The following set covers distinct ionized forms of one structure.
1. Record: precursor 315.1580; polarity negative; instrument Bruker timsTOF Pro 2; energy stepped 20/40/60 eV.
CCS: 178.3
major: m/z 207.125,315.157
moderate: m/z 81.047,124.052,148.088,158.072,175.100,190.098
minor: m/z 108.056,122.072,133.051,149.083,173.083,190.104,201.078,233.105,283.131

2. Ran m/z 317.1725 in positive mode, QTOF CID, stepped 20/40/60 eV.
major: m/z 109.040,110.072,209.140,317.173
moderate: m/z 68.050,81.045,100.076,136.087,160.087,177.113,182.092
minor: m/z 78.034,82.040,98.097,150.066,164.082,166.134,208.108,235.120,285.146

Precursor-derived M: 316.1653 from 315.1580 as [M-H]-; 316.1652 from 317.1725 as [M+H]+.
1. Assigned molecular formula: C15H20N6O2
2. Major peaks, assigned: from the [M-H]- precursor, 207.125 C10H15N4O-, 175.100 C9H11N4-, 158.072 C9H8N3-, 148.088 C8H10N3-, 124.052 C5H6N3O-
3. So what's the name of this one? 3-cyclopropyl-5-[(2S,4R)-4-methoxy-1-(2-methyl-1H-imidazole-4-carbonyl)pyrrolidin-2-yl]-1H-1,2,4-triazole
4. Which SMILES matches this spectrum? COC1CC(c2nc(C3CC3)n[nH]2)N(C(=O)c2c[nH]c(C)n2)C1
